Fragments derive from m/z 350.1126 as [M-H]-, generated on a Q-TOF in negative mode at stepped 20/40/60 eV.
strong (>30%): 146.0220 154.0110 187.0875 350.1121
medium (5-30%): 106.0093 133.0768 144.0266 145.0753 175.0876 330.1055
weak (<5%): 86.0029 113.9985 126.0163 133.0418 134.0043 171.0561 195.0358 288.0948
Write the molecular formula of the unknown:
C17H16F3N3O2
Functional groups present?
amide; aniline nitrogen; benzene ring; aryl fluoride
Translate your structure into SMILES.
CC(=O)Nc1cccc(NC(C)C(=O)Nc2ccc(F)c(F)c2F)c1
